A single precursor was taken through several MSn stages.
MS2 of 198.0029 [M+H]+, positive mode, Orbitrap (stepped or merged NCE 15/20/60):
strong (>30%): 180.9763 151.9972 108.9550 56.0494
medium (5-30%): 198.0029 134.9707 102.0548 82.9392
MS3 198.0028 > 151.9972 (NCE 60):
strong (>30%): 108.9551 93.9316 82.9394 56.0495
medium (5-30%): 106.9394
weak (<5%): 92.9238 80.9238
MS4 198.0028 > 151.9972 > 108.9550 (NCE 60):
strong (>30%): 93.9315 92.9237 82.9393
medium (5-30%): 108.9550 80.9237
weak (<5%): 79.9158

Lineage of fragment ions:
C5H12NO2Se+ -(CH2O2)-> C4H10NSe+ -(C2H5N)-> C2H5Se+
formula	C5H11NO2Se
np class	Amino acids and Peptides; Small peptides
smiles	C(C[Se]C)C(N)C(=O)O
name	L-selenomethionine
